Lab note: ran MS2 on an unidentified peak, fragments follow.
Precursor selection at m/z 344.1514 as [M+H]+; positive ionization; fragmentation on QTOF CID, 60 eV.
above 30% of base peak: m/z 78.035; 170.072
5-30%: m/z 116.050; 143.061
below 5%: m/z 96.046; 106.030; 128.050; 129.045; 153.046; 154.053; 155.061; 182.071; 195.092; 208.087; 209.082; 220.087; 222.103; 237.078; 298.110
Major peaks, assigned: 220.087 C14H10N3+, 170.072 C10H8N3+, 143.061 C9H7N2+, 129.045 C8H5N2+, 106.030 C6H4NO+, 78.035 C5H4N+. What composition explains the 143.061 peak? C9H7N2+. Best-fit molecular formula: C20H17N5O. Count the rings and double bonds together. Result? 15. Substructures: amide; aniline nitrogen; nitrile; benzene ring; pyridine; pyrrolidine. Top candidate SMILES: N#Cc1cnc2ccccc2c1NC1CCN(C(=O)c2ccccn2)C1.
